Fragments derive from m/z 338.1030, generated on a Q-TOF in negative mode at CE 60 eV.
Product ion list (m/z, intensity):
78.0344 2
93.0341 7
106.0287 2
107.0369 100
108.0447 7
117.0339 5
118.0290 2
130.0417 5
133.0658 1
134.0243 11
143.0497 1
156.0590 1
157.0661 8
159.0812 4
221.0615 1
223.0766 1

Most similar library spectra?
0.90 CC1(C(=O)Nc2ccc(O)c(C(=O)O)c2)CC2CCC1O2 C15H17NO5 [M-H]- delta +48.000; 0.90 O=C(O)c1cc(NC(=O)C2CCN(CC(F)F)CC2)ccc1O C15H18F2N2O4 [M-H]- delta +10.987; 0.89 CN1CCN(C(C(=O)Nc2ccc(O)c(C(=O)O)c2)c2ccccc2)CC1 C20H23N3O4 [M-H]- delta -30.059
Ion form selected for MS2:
[M-H]-
Determine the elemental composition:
C19H17NO5
Tentative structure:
O=C(O)c1cc(NC(=O)C2CC23CCOc2ccccc23)ccc1O
Give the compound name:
5-({2,3-dihydrospiro[1-benzopyran-4,1'-cyclopropan]-3'-yl}amido)-2-hydroxybenzoic acid
